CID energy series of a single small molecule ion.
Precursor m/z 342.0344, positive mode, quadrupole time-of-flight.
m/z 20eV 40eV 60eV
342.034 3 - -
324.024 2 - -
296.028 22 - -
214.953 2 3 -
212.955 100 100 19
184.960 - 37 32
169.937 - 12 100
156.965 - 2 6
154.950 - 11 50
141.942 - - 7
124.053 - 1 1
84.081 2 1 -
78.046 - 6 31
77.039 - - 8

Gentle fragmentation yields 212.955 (C8H6BrO2+) as the main ion, while stronger fragmentation makes 169.937 (C6H3BrO+) the main ion.
- which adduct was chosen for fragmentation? [M+H]+
- Major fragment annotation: 296.028 C13H15BrNO2+; 212.955 C8H6BrO2+; 184.960 C7H6BrO+; 169.937 C6H3BrO+; 154.950 C6H4Br+; 78.046 C6H6+
- What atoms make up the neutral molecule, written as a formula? C14H16BrNO4
- Putative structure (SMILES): COc1ccc(Br)c(C(=O)NC2(C(=O)O)CCCC2)c1
